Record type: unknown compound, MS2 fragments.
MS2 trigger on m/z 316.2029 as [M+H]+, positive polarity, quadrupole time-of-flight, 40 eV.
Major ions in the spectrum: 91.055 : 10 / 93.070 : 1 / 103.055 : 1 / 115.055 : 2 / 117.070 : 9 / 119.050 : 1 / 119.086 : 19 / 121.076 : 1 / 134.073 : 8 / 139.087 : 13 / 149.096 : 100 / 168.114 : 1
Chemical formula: C18H25N3O2
Structural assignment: COc1ccc(C(C)NCC2CCOC2c2ncc[nH]2)cc1C
